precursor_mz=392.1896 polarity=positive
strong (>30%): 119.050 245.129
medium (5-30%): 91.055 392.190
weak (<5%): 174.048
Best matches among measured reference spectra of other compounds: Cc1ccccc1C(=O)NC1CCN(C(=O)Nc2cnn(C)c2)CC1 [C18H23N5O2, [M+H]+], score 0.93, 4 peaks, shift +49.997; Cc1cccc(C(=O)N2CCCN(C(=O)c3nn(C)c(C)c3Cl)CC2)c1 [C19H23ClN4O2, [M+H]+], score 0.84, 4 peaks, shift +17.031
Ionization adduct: [M+H]+
Identify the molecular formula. C19H23F2N5O2
Fragment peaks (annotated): 245.129 C14H17N2O2+
Index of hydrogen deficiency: 10
Structure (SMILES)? Cc1ccc(C(=O)NC2CCN(C(=O)Nc3cnn(CC(F)F)c3)CC2)cc1
Which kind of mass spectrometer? Bruker timsTOF Pro 2
CE: 20/40/60 eV combined
CCS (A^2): 195.1
